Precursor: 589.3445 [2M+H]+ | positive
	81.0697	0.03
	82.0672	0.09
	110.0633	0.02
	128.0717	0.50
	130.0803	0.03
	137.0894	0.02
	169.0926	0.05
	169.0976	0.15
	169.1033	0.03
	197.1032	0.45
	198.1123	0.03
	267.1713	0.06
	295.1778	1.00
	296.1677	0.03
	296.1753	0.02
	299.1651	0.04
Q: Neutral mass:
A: 294.1692
Q: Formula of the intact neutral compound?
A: C14H22N4O3
Q: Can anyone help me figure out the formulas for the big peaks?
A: 295.1778 C14H23N4O3+; 197.1032 C8H13N4O2+; 128.0717 C6H10NO2+
Q: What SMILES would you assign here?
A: CC(C)CCC(=O)NC1CC(C(=O)O)CC1n1ccnn1
Q: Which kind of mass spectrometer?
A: Bruker timsTOF Pro 2
Q: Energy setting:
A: 20/40/60 eV combined
Q: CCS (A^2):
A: 239.4
